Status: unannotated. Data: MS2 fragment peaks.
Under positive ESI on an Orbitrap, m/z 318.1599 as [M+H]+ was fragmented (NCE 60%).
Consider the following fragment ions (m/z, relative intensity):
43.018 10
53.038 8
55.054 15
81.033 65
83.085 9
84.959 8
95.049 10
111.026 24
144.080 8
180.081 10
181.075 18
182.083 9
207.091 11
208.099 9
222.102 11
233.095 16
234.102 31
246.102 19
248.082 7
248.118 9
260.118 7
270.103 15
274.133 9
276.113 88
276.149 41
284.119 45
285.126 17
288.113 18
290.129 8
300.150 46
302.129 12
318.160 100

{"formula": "C20H19N3O", "smiles": "CC1(C)CC(=O)c2c(nn(-c3ccccc3)c2-c2cccnc2)C1"}
